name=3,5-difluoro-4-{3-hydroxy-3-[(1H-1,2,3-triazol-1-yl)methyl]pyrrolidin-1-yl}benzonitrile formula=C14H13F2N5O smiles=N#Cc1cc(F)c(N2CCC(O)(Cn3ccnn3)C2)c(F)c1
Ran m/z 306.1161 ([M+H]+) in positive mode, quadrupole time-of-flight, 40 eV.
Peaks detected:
- 70.041[87]
- 120.026[25]
- 147.037[22]
- 165.027[126]
- 167.043[1000]
- 207.074[26]
- 219.073[97]
CCS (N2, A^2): 175.0
